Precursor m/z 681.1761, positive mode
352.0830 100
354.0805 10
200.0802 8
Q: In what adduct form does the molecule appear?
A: [2M+Na]+
Q: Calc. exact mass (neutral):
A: 329.0931
Q: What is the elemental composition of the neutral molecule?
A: C17H16ClN3O2
Q: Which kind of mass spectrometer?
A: Bruker timsTOF Pro 2
Q: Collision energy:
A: 40 eV
Q: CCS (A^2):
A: 255.8
